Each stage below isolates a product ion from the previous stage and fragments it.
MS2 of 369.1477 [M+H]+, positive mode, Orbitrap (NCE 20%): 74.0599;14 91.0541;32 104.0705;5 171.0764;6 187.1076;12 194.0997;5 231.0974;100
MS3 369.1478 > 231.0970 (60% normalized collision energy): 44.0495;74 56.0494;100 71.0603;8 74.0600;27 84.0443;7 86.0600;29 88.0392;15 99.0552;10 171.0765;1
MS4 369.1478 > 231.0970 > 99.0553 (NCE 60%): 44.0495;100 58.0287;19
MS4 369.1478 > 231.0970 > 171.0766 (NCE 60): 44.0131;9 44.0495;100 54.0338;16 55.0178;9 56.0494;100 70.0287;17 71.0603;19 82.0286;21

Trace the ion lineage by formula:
C17H25N2O5S+ -(C8H10S)-> C9H15N2O5+ -(C2H4O2)-> C7H11N2O3+
Deduce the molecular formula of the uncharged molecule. C17H24N2O5S. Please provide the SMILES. COC(=O)C(C)NC(=O)C(CCSC)NC(=O)OCc1ccccc1.
